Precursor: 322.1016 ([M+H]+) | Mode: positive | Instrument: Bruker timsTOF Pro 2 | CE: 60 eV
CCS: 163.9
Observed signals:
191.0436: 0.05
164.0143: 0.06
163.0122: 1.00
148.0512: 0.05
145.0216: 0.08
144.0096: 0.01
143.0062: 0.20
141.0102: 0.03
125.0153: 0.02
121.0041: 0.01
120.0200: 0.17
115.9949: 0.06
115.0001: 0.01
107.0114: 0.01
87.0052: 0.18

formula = C12H14F3N3O4
smiles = CCn1ncc(C(=O)N2CCOC(C(=O)O)C2)c1C(F)(F)F
name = 4-[1-ethyl-5-(trifluoromethyl)-1H-pyrazole-4-carbonyl]morpholine-2-carboxylic acid
